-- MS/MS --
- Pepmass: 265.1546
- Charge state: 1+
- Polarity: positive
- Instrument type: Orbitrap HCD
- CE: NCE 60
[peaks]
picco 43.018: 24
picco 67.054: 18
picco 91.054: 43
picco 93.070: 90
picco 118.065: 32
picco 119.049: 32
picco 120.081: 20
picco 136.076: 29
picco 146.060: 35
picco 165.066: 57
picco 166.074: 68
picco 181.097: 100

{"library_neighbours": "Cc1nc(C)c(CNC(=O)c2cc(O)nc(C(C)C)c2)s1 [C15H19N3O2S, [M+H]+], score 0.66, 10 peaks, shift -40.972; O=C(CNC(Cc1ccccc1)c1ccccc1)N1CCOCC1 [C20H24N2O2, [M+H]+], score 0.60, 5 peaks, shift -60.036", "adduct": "[M+H]+", "formula": "C14H20N2O3", "fragments": "181.097 C9H13N2O2+, 166.074 C8H10N2O2+, 165.066 C8H9N2O2+, 146.060 C9H8NO+, 136.076 C8H10NO+, 119.049 C8H7O+, 118.065 C8H8N+, 43.018 C2H3O+", "groups": "amide, pyridine", "smiles": "CC(C)c1cc(C(=O)NC2(C)CCOC2)cc(=O)[nH]1"}
